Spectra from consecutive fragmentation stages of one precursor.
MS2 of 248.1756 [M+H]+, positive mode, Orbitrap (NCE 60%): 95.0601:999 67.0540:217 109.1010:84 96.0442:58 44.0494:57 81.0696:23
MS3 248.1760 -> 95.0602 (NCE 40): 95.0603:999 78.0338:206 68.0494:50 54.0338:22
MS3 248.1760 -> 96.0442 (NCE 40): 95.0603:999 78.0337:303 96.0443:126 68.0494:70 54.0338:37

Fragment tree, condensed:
C14H22N3O+ -(C9H15NO)-> C5H7N2+
C14H22N3O+ -(C9H16N2)-> C5H6NO+
Determine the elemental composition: C14H21N3O. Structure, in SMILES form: CC(N)C1CCC(C(=O)Nc2ccncc2)CC1.
